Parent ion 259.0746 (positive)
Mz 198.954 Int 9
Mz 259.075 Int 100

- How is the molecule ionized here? [M+H-H2O]+
- Best-fit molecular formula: C10H16N2O5S
- Which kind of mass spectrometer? Orbitrap ID-X
- Energy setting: 20% (normalized)
